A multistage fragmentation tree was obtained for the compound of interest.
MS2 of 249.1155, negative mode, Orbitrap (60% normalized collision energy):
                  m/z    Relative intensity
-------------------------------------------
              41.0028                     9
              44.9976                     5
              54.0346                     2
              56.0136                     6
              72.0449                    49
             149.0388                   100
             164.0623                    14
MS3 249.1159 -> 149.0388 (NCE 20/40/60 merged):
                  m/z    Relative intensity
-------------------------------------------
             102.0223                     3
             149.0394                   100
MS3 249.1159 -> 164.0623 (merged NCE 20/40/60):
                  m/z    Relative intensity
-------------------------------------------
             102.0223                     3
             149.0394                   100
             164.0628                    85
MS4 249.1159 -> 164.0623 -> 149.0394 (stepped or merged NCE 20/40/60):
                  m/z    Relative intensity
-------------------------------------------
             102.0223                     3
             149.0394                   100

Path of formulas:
C12H14FN4O- -(C4H7NO)-> C8H7FN3- -(CH3)-> C7H4FN3-
Adduct	[M-H]-
Formula	C12H15FN4O
Smiles	CNC(=O)CCNc1nc2ccc(F)cc2n1C
